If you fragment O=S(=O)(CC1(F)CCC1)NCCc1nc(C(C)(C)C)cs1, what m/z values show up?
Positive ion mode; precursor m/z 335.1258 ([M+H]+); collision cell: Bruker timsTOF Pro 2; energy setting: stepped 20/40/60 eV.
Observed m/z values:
335.1263/100 = C14H24FN2O2S2+
247.0569/45 = C9H15N2O2S2+
155.0768/39 = C8H13NS+
168.0841/13 = C9H14NS+
140.0533/13 = C7H10NS+
315.1192/12 = C14H23N2O2S2+
153.0607/6 = C8H11NS+
152.0537/5 = C5H11FNOS+
154.0688/5 = C8H12NS+
183.0956/4 = C9H15N2S+
167.0646/3
